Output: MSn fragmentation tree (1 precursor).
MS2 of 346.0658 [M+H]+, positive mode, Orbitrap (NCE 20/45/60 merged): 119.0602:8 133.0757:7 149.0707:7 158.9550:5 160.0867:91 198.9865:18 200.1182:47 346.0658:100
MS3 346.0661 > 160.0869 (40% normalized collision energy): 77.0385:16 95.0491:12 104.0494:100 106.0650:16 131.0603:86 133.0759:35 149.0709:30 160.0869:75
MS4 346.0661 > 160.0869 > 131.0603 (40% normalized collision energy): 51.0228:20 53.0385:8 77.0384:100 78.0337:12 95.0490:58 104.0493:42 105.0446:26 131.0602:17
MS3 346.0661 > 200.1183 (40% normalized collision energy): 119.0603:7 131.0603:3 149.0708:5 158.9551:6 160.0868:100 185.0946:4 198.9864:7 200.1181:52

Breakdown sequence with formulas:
C15H17BrN5+ -(C6H7BrN2)-> C9H10N3+ -(CH3N)-> C8H7N2+
C15H17BrN5+ -(C3H3BrN2)-> C12H14N3+
Which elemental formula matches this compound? C15H16BrN5. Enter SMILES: Cc1cc(C)c(C#N)c(N2CC(Cn3cc(Br)cn3)C2)n1.
